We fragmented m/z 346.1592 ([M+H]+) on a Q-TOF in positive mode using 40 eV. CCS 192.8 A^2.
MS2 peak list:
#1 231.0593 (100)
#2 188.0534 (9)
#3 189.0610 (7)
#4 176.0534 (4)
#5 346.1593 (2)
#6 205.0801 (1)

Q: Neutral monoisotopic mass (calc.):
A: 345.1511
Q: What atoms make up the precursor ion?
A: C18H24N3O2S+
Q: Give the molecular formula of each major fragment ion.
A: 231.0593 C12H11N2OS+, 189.0610 C11H11NS+, 188.0534 C11H10NS+
Q: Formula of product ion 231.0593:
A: C12H11N2OS+
Q: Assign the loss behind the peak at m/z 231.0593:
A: C6H13NO
Q: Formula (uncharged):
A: C18H23N3O2S
Q: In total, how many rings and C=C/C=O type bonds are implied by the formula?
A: 9
Q: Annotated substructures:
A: alcohol; urea; benzene ring; thiazole
Q: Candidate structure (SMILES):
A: c1ccccc1-c1nc(C)c(CNC(=O)NC2CCC(O)CC2)s1
